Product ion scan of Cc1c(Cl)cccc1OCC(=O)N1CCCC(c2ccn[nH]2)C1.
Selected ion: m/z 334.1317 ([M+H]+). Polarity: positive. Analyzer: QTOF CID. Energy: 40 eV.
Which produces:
192.114 9
164.119 21
155.027 7
152.118 10
150.103 100
135.092 8
134.085 6
133.077 8
125.016 5
121.077 21
120.069 11
119.061 6
